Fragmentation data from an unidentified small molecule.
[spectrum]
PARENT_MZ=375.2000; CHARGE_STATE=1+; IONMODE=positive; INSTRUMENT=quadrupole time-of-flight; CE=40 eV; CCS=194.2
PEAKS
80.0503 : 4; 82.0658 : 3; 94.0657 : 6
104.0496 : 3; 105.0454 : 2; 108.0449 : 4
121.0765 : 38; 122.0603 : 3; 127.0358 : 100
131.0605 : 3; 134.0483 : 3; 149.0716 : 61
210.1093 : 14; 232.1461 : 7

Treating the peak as [M+H]+ leaves a neutral of 375.2000 - 1.0073 = 374.1927 Da.
formula_candidates=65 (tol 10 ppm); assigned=C20H24F2N4O; error=+2.4 ppm; rdbe=10
Proposed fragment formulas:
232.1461 C13H18N3O+, loss of C7H7F2N
210.1093 C12H14F2N+, loss of C8H11N3O
149.0716 C8H9N2O+, loss of C12H16F2N2
127.0358 C7H5F2+, loss of C13H20N4O
121.0765 C7H9N2+, loss of C13H16F2N2O
Structural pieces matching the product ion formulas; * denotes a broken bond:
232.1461 *CCC(CC*)NC(=O)C1CC1c1cnn(C)c1
210.1093 *C1CCN(Cc2ccc(F)c(F)c2)CC1
149.0716 *C(=O)C1CC1c1cnn(C)c1
127.0358 *Cc1ccc(F)c(F)c1
Final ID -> Cn1cc(C2CC2C(=O)NC2CCN(Cc3ccc(F)c(F)c3)CC2)cn1 | C20H24F2N4O
